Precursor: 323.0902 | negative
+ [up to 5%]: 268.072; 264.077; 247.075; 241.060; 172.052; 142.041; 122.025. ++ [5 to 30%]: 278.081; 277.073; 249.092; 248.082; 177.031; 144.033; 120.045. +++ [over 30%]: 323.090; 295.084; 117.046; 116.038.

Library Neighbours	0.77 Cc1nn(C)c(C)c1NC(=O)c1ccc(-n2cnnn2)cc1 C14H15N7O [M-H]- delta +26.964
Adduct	[M-H]-
Neutral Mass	324.0971
Candidate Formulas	C15H12N6O3 (+1.2 ppm), C11H20N2O7S (-5.1 ppm), C7H16F4N6O2S (-5.2 ppm), C23H13FO (+7.5 ppm), C10H20F3O6P (+7.8 ppm); 73 CHNOPSFCl formulas within 10 ppm
Formula	C15H12N6O3
Fragments	177.031 C8H5N2O3-, 122.025 C6H4NO2-, 120.045 C7H6NO-, 117.046 C7H5N2-, 116.038 C7H4N2-
Rdbe	13
Smiles	O=C(NCc1ccc([N+](=O)[O-])cc1)c1cccc(-n2cnnn2)c1
Instrument	Bruker timsTOF Pro 2
Collision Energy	20 eV
Ccs	177.9
